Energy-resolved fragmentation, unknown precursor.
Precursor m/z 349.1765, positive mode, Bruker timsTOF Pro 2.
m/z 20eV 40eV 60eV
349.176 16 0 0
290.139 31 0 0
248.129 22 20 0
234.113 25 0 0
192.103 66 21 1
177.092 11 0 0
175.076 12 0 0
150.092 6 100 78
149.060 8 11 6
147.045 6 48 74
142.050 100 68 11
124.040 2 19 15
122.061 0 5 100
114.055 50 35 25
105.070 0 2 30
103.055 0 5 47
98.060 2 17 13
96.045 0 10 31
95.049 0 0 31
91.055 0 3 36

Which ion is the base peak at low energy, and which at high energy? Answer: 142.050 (C6H8NO3+) and 122.061 (C7H8NO+), respectively.
Name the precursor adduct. [M+H]+
Formula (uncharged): C18H24N2O5
Top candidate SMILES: CCOc1ccccc1C(CC(=O)N1CCC(C(=O)O)C1)NC(C)=O
